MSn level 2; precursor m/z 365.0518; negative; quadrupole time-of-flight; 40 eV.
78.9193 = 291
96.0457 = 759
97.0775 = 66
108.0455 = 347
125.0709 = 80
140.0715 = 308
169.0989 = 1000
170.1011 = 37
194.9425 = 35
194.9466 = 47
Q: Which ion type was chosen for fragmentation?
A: [M-H]-
Q: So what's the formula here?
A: C16H19BrN2O3
Q: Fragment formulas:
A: 169.0989 C8H13N2O2-, 108.0455 C6H6NO-, 96.0457 C5H6NO-
Q: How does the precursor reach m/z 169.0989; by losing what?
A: C8H5BrO
Q: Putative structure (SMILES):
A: CC1OC2(CCN(C(=O)Cc3ccc(Br)cc3)CC2)NC1=O
